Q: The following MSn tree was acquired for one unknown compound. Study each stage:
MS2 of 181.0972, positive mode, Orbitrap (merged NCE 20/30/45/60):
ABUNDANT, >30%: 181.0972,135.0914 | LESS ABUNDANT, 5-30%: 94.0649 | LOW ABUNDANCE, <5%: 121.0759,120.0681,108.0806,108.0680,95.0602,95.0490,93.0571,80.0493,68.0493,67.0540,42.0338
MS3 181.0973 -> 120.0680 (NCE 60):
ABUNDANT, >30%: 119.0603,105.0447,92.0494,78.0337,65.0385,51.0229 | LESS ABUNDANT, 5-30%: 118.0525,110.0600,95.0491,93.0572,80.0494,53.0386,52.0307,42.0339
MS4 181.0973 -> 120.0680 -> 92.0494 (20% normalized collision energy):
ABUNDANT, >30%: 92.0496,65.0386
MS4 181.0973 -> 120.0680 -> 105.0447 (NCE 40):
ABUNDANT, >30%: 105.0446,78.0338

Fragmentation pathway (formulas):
C9H13N2O2+ -(C2H5O2)-> C7H8N2+ -(CH2N)-> C6H6N+
C9H13N2O2+ -(C2H5O2)-> C7H8N2+ -(CH3)-> C6H5N2+
{"adduct": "[M+H]+", "formula": "C9H12N2O2", "smiles": "Cn1cc2c(n1)CCCC2C(=O)O"}
